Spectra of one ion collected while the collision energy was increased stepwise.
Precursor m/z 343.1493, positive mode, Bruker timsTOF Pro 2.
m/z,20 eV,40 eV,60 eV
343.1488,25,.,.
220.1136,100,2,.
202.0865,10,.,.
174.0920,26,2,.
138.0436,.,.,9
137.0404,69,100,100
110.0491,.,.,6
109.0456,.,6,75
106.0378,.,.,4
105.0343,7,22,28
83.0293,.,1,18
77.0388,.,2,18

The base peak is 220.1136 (C13H15FNO+) when the collision energy is low and 137.0404 (C8H6FO+) when it is high.
1. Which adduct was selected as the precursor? [M+H]+
2. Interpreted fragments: 220.1136 C13H15FNO+, 137.0404 C8H6FO+, 109.0456 C7H6F+, 77.0388 C6H5+
3. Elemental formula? C16H23FN2O3S
4. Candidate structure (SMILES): CCN(C1CCN(C(=O)c2cc(C)ccc2F)CC1)S(C)(=O)=O
5. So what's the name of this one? N-ethyl-N-[1-(2-fluoro-5-methylbenzoyl)piperidin-4-yl]methanesulfonamide
